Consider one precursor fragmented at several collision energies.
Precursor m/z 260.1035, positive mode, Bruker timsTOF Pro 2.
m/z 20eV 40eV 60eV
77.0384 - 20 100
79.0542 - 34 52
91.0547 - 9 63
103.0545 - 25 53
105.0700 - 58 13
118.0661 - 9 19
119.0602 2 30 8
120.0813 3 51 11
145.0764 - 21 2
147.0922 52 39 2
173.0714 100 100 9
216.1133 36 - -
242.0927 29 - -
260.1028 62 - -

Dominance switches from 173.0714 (C10H9N2O+) to 77.0384 (C6H5+) across the collision energy range.
{"adduct": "[M+H]+", "fragments": "242.0927 C13H12N3O2+, 216.1133 C12H14N3O+, 173.0714 C10H9N2O+, 147.0922 C9H11N2+, 145.0764 C9H9N2+, 119.0602 C7H7N2+, 105.0700 C8H9+, 103.0545 C8H7+", "formula": "C13H13N3O3", "smiles": "CCc1ccc(-c2noc(C3COC(=O)N3)n2)cc1"}
